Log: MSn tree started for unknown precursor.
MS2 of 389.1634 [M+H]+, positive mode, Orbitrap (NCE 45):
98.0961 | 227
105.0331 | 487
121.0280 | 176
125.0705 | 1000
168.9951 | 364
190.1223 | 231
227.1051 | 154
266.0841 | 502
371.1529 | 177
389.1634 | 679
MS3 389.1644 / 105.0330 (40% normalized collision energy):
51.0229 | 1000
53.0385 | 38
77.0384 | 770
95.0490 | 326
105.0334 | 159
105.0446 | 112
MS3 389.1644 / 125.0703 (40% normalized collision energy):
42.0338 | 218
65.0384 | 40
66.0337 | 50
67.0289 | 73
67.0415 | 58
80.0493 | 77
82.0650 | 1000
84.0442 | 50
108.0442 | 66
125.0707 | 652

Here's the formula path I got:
C19H25N4O3S+, minus C12H20N4O2S gives C7H5O+
Q: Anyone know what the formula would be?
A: C19H24N4O3S
Q: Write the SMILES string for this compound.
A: Cc1cc(C)nc(NC(=O)c2cccc(S(=O)(=O)N3CCCCCC3)c2)n1
